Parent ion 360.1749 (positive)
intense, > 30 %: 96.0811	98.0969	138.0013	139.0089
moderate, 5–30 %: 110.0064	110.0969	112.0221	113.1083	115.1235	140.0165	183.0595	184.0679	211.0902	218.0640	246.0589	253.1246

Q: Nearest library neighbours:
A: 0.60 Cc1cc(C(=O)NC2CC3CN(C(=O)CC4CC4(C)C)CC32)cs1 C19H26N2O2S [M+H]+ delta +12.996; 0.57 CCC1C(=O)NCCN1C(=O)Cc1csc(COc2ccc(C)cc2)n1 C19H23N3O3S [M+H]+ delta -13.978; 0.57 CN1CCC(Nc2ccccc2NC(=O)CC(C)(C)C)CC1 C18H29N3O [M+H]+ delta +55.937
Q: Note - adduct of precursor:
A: [M+H]+
Q: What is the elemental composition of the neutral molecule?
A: C19H25N3O2S
Q: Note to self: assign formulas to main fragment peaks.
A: 246.0589 C13H12NO2S+, 183.0595 C8H11N2OS+, 140.0165 C6H6NOS+, 139.0089 C6H5NOS+, 138.0013 C6H4NOS+, 115.1235 C6H15N2+, 98.0969 C6H12N+, 96.0811 C6H10N+
Q: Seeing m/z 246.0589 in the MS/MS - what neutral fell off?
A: C6H14N2
Q: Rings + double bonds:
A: 9
Q: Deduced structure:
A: Cc1ccc(OCc2nc(CC(=O)NCCC3CCNC3)cs2)cc1
Q: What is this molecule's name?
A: 2-{2-[(4-methylphenoxy)methyl]-1,3-thiazol-4-yl}-N-[2-(pyrrolidin-3-yl)ethyl]acetamide
Q: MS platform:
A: Bruker timsTOF Pro 2
Q: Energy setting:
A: 40 eV
Q: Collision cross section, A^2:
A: 182.5
